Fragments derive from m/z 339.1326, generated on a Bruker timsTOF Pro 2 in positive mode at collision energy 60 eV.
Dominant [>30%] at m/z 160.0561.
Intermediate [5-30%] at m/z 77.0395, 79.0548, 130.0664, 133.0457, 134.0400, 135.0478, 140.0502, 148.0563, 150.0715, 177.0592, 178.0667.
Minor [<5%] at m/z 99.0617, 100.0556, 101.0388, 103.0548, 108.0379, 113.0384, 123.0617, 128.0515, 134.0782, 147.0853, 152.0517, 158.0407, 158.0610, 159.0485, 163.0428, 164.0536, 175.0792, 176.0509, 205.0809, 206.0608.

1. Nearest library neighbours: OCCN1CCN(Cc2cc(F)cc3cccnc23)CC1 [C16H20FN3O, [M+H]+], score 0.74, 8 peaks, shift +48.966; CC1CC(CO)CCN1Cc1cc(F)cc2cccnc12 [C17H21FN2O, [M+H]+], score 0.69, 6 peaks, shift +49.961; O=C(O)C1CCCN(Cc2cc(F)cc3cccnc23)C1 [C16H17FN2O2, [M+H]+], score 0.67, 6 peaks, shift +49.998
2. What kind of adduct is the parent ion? [M+H]+
3. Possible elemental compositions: C17H17F3N2O2 (+3.3 ppm), C16H19FN2O5 (-7.3 ppm), C7H21F3N8S2 (-8.7 ppm); 69 CHNOPSFCl formulas within 10 ppm
4. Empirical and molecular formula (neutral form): C17H17F3N2O2
5. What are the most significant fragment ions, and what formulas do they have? 178.0667 C10H9FNO+; 160.0561 C10H7FN+; 148.0563 C6H8F2NO+; 140.0502 C7H7FNO+; 135.0478 C8H6FN+; 134.0400 C8H5FN+; 133.0457 C6H7F2O+; 130.0664 C6H9FNO+
6. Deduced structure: Cc1cc(F)c2nc(O)cc(C(=O)N3CCC(C(F)F)CC3)c2c1
